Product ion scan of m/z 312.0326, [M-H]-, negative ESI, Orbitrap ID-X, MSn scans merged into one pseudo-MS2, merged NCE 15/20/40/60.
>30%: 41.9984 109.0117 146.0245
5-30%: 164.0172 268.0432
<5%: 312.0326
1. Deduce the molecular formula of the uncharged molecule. C16H11NO4S
2. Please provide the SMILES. O=C(O)c1ccccc1SCN1C(=O)c2ccccc2C1=O
